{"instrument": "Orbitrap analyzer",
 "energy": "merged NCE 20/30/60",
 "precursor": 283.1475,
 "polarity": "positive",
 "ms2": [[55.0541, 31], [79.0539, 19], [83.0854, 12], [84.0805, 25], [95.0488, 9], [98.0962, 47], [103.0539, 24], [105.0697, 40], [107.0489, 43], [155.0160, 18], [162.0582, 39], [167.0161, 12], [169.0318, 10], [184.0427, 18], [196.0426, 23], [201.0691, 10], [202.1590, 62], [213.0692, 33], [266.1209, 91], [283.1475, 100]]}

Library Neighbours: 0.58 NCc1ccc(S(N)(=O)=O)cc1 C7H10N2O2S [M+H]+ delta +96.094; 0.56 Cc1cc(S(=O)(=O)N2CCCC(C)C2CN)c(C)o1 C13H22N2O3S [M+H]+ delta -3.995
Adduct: [M+H]+
Formula: C14H22N2O2S
Precursor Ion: C14H23N2O2S+
Fragments: 266.1209 C14H20NO2S+, 213.0692 C9H13N2O2S+, 162.0582 C6H12NO2S+, 105.0697 C8H9+, 98.0962 C6H12N+
Diagnostic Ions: 84.0805 = tetrahydropyridinium (piperidine type)
Groups: primary amine; sulfonamide; benzene ring; piperidine
Smiles: CC1CCCCN1S(=O)(=O)c1ccc(CCN)cc1
